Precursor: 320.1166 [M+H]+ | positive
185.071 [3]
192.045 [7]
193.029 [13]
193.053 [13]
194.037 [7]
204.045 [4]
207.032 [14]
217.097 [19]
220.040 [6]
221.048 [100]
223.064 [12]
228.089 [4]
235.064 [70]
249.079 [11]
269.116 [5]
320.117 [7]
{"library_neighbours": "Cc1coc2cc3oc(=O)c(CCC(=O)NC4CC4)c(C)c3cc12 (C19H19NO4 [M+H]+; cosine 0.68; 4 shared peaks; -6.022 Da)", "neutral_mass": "319.1088", "formula": "C16H18ClN3O2", "smiles": "COc1ccc2ncc(Cl)c(N(C)CC(=O)NC3CC3)c2c1", "instrument": "Orbitrap ID-X", "collision_energy": "NCE 45%"}
